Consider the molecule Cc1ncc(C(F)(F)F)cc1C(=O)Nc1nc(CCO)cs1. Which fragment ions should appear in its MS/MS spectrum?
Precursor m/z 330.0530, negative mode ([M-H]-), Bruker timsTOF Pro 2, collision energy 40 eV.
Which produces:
m/z 228.0392; 100 | 266.0554; 21 | 300.0431; 15 C12H9F3N3OS- | 185.0336; 12 C8H4F3N2- | 160.0387; 11 C7H5F3N- | 220.0050; 7 | 246.0489; 4 | 165.0279; 4.
